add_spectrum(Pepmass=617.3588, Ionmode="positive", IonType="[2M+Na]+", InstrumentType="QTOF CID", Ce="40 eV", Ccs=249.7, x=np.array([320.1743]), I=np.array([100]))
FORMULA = C18H23N3O
FRAGMENTS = 320.1743 C18H23N3NaO+
RDBE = 9
